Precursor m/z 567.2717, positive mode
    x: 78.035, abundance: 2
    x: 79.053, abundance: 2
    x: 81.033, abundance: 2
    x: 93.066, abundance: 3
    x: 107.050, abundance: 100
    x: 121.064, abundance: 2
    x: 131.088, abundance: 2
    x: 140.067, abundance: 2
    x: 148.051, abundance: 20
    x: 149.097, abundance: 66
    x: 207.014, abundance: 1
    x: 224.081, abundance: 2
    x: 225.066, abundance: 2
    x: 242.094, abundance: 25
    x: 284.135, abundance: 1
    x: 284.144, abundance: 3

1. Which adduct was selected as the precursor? [2M+H]+
2. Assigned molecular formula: C16H17N3O2
3. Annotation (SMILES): CC(C)Oc1cccc(Cn2nc3ccccn3c2=O)c1
4. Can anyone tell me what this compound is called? 2-{[3-(propan-2-yloxy)phenyl]methyl}-2H,3H-[1,2,4]triazolo[4,3-a]pyridin-3-one
5. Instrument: Bruker timsTOF Pro 2
6. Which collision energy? 60 eV
7. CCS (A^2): 221.7
